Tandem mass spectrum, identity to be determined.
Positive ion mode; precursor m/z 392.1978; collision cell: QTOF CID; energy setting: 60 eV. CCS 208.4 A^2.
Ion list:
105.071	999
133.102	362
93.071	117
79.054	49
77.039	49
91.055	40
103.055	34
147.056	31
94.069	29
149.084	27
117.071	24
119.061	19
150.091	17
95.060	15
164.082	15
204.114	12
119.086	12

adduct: [M+H]+
formula: C23H25N3O3
smiles: Cc1ccc(C(C)(C)C(=O)Nc2ccc(OCc3noc(C4CC4)n3)cc2)cc1
name: N-{4-[(5-cyclopropyl-1,2,4-oxadiazol-3-yl)methoxy]phenyl}-2-methyl-2-(4-methylphenyl)propanamide
